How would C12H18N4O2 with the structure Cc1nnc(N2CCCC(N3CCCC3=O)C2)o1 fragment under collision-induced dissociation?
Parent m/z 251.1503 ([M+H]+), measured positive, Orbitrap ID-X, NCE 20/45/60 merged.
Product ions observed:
251.150 100
83.024 17
98.060 13
166.097 12
112.050 11
84.080 9
67.054 9
138.102 7
84.055 5
70.065 5
86.060 5
69.033 3
